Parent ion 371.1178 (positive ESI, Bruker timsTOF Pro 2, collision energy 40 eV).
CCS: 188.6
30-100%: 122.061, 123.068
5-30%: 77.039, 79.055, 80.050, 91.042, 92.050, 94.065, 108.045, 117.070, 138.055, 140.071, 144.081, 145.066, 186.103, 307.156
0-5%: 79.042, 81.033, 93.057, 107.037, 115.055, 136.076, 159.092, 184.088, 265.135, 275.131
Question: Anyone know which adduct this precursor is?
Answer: [M+H]+
Question: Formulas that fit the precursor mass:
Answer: C14H21ClF2N2O5 (-0.5 ppm), C18H18N4O3S (+1.5 ppm), C13H19ClN8OS (+3.8 ppm), C20H16F2N2O3 (-6.4 ppm), C21H20FO3P (-7.8 ppm); 124 CHNOPSFCl formulas within 10 ppm
Question: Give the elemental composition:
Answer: C18H18N4O3S
Question: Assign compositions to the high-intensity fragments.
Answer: 186.103 C11H12N3+; 122.061 C7H8NO+; 117.070 C9H9+; 108.045 C6H6NO+; 94.065 C6H8N+; 92.050 C6H6N+; 80.050 C5H6N+; 77.039 C6H5+
Question: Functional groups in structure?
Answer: sulfone; methoxy; benzene ring; pyridine
Question: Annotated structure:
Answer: COc1cccc(CS(=O)(=O)c2nc(-c3ccc4c(c3)CCC4)n[nH]2)n1
